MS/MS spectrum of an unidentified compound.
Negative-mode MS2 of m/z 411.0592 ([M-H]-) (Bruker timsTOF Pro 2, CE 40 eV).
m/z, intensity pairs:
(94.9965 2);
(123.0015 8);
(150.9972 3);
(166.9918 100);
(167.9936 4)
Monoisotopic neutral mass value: 412.0664. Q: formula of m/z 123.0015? C5H3N2S-. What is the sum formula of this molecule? C19H16N4O3S2. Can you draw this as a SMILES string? Cc1ccc(NC(=O)Cc2nc(Cn3nc(-c4cccs4)oc3=O)cs2)cc1.
